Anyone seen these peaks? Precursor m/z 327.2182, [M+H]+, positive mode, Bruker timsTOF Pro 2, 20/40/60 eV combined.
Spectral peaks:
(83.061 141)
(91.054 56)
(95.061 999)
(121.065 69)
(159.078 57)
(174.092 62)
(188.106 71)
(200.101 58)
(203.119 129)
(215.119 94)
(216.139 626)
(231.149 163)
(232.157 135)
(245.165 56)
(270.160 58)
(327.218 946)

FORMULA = C19H26N4O
SMILES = COc1cccc(C2C(NCc3nccn3C)CCN2C2CC2)c1
